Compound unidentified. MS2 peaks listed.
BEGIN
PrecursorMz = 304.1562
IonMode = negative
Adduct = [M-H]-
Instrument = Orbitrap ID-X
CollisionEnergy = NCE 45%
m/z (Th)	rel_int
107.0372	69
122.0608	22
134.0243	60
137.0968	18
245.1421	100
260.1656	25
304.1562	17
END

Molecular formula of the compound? C17H23NO4
Translate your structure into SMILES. COc1ccc(NC(=O)C2CCC(C)(C(=O)O)C2(C)C)cc1
Putative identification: 3-[(4-Methoxyanilino)carbonyl]-1,2,2-trimethylcyclopentanecarboxylic acid
